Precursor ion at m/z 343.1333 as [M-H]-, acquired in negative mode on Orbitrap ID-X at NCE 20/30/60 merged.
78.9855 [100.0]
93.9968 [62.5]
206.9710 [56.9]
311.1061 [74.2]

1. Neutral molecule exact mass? 344.1406
2. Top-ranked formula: C15H24N2O5S
3. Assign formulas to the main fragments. 311.1061 C14H19N2O4S-, 93.9968 CH4NO2S-, 78.9855 CH3O2S-
4. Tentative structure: COC1(CNC(=O)c2cc(C)oc2C)CCN(S(C)(=O)=O)CC1
